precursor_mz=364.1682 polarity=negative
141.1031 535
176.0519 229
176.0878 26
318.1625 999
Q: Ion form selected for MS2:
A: [M+HCOO]-
Q: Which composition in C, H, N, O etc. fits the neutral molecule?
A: C17H22FN3O2
Q: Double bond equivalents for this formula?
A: 8
Q: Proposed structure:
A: CC(=O)N1CCCN(C(=O)NC2CC2c2cccc(F)c2)CC1
Q: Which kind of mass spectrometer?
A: Bruker timsTOF Pro 2
Q: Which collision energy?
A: 20 eV
Q: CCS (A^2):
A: 200.2
